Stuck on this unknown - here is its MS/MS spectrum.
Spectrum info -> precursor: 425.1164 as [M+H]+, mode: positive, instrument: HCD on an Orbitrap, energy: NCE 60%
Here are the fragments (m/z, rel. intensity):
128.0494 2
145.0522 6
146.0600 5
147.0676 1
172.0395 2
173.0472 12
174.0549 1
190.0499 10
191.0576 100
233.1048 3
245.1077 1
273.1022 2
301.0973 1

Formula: C22H20N2O5S
Smiles: C(C)(C)OC(=O)c1c(C)oc2ccc(NS(=O)(=O)c3cccc4cccnc34)cc12
